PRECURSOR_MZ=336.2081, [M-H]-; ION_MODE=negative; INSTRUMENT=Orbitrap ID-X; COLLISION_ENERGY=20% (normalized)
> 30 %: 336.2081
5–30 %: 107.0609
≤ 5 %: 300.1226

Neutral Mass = 337.2154
Formula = C21H27N3O
Fragments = 107.0609 C6H7N2-
Groups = amide; benzene ring; imidazole
Smiles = O=C(NCC1(Cc2ccccc2)CCCCC1)C1CC1c1c[nH]cn1
